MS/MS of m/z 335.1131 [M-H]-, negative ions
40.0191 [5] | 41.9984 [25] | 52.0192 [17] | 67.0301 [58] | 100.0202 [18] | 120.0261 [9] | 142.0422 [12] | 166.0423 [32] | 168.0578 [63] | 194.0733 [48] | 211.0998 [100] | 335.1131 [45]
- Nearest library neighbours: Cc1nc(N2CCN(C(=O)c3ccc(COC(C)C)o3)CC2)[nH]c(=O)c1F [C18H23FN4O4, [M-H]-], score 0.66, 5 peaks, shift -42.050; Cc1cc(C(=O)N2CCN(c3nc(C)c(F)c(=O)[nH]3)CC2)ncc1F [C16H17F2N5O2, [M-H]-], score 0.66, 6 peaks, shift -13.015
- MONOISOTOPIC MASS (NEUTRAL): 336.1209
- Possible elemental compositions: C17H20O7 (-1.6 ppm), C13H16F4N4O2 (-1.7 ppm), C14H20N6S2 (+3.8 ppm); 33 CHNOPSFCl formulas within 5 ppm
- Molecular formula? C13H16F4N4O2
- Which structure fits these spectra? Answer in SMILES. Cc1nc(N2CCN(C(=O)CCC(F)(F)F)CC2)[nH]c(=O)c1F
- Instrument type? Orbitrap ID-X, MSn scans merged into one pseudo-MS2
- Energy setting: stepped or merged NCE 20/40/45/60
